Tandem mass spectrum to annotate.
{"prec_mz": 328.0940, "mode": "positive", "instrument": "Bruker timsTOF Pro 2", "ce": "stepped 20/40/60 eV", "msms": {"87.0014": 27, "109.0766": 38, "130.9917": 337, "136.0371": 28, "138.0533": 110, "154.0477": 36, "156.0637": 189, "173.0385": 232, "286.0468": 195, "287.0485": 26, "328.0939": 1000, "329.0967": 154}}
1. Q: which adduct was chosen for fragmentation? [M+H]+
2. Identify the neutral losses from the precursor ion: C3H6 (propene) to 286.0468
3. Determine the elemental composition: C11H16F3N3O3S
4. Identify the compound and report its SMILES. n1cn(C(C)C)cc1S(=O)(=O)N1CCC(O)(C(F)(F)F)C1
